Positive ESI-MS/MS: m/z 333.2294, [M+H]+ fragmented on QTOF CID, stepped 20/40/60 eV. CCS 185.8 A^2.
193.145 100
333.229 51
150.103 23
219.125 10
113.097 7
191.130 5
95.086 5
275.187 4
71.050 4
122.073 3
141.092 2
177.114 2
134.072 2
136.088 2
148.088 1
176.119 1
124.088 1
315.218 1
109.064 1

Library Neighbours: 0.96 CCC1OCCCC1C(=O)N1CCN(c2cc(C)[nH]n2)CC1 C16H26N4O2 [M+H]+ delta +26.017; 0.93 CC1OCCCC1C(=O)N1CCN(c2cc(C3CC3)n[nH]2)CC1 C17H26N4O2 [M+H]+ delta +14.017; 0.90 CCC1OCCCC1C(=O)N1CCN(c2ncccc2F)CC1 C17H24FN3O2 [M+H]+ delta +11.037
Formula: C18H28N4O2
Fragments: 219.125 C11H15N4O+, 193.145 C10H17N4+, 150.103 C8H12N3+
Smiles: CCC1OCCCC1C(=O)N1CCN(c2cc(C3CC3)n[nH]2)CC1
